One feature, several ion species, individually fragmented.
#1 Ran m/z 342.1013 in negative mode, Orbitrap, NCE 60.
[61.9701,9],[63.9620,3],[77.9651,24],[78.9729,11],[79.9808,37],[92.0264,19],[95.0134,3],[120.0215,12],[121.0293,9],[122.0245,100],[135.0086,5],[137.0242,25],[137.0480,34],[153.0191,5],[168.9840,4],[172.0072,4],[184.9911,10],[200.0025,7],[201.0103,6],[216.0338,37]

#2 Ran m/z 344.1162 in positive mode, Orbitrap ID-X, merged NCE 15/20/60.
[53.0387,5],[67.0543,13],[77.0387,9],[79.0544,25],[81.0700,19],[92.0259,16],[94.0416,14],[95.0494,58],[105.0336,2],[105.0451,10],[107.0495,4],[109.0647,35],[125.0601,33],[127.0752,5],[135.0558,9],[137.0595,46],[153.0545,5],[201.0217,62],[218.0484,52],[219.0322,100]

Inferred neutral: 343.1086 from 342.1013 as [M-H]-; 343.1089 from 344.1162 as [M+H]+
Q: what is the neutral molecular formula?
C15H21NO6S
Label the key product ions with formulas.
from the [M+H]+ precursor, 218.0484 C8H12NO4S+, 201.0217 C8H9O4S+, 137.0595 C8H9O2+, 109.0647 C7H9O+, 95.0494 C6H7O+
What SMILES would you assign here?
C(=O)(O)CC1(NS(=O)(=O)c2cc(OC)ccc2OC)CCCC1
